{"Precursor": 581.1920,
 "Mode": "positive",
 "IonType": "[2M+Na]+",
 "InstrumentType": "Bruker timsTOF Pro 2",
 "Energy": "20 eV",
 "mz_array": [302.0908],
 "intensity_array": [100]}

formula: C16H13N3O2
precursor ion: C32H26N6NaO4+
